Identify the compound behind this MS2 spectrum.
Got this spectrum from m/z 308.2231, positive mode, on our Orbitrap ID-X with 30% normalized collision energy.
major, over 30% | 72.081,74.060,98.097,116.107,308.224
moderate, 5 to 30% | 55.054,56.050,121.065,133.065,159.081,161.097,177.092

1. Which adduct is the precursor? [M+H]+
2. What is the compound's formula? C18H29NO3
3. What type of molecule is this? Phenols / Tyrosols and derivatives
4. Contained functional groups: alcohol, secondary amine, benzene ring
5. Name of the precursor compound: Levobetaxolol
6. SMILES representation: CC(C)NCC(O)COc1ccc(CCOCC2CC2)cc1
